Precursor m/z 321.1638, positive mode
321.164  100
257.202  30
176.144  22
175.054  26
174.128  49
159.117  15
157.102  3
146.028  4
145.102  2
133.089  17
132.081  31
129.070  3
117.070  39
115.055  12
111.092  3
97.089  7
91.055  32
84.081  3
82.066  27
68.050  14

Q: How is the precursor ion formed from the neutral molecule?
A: [M+H]+
Q: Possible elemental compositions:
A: C17H24N2O2S (+2.1 ppm), C12H19F3N6O (-2.3 ppm), C13H24N2O7 (-5.7 ppm), C17H21FN2O3 (+9.1 ppm); 36 CHNOPSFCl formulas within 10 ppm
Q: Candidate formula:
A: C17H24N2O2S
Q: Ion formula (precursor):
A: C17H25N2O2S+
Q: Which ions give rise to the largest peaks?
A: 176.144 C12H18N+, 174.128 C12H16N+, 159.117 C12H15+, 133.089 C9H11N+, 132.081 C9H10N+, 117.070 C9H9+, 91.055 C7H7+, 82.066 C5H8N+
Q: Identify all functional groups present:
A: nitrile, sulfonamide, benzene ring, piperidine
Q: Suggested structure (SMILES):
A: CC1CN(S(=O)(=O)CCCCC#N)CCC1c1ccccc1
Q: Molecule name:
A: 5-[(3-methyl-4-phenylpiperidin-1-yl)sulfonyl]pentanenitrile
Q: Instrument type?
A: Bruker timsTOF Pro 2
Q: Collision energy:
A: stepped 20/40/60 eV
Q: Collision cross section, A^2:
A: 173.1
